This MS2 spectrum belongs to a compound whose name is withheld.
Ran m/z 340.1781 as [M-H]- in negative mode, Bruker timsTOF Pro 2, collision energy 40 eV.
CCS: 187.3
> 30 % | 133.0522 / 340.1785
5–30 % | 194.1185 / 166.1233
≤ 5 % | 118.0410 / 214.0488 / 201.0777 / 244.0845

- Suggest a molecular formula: C18H23N5O2
- Give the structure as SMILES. O=C(Nc1ccnc2ccnn12)C1CC(=O)N(C2CCCCCC2)C1
